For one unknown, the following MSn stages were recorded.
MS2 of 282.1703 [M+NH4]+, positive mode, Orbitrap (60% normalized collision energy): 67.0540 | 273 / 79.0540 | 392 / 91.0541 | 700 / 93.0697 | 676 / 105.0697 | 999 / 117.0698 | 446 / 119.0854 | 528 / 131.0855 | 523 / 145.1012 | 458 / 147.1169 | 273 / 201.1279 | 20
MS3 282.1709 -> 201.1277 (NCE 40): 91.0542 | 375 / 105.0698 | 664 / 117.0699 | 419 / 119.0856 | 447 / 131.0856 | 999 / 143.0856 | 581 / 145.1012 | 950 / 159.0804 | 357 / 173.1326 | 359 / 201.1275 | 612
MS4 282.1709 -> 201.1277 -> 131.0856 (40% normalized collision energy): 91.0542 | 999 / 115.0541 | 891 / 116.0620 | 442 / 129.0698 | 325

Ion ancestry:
C15H24NO4+ -(CH7NO3)-> C14H17O+ -(C4H6O)-> C10H11+
{"formula": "C15H20O4", "class": "Lipids and lipid-like molecules > Prenol lipids > Terpene lactones", "np_class": "Terpenoids; Sesquiterpenoids", "smiles": "C=C1C(=O)OCC1CC=C(C)CC1CC(C)C(=O)O1", "name": "(4R)-3-methylidene-4-[(E)-3-methyl-4-(4-methyl-5-oxooxolan-2-yl)but-2-enyl]oxolan-2-one"}
